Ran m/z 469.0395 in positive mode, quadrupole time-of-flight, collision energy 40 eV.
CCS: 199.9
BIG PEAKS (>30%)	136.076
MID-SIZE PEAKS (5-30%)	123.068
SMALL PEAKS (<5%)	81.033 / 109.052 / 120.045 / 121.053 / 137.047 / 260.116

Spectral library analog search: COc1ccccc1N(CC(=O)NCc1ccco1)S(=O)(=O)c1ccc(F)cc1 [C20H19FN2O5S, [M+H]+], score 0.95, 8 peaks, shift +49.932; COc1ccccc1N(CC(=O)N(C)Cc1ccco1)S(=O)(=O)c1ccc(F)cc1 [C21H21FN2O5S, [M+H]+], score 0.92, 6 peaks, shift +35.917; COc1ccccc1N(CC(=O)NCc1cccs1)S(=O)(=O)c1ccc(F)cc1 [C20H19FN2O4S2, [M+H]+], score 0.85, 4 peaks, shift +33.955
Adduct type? [M+H]+
Which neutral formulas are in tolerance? C20H14ClN6O2PS (-0.6 ppm), C20H18Cl2N2O5S (+1.9 ppm), C15H8F4N10S2 (+2.4 ppm); 490 CHNOPSFCl formulas within 10 ppm
Give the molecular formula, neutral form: C20H18Cl2N2O5S
Precursor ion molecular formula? C20H19Cl2N2O5S+
Formula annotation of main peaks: 136.076 C8H10NO+, 81.033 C5H5O+
How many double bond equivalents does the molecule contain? 12
What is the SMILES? COc1ccccc1N(CC(=O)NCc1ccco1)S(=O)(=O)c1cc(Cl)ccc1Cl
